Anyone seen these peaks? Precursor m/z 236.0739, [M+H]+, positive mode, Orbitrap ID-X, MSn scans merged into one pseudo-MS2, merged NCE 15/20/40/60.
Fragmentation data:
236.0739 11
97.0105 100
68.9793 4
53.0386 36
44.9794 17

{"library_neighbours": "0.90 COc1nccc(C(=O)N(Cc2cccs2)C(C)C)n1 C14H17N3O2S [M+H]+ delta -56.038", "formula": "C12H13NO2S", "precursor_ion": "C12H14NO2S+", "fragments": "97.0105 C5H5S+", "smiles": "Cc1cc(C(=O)O)c(C)n1Cc1cccs1"}
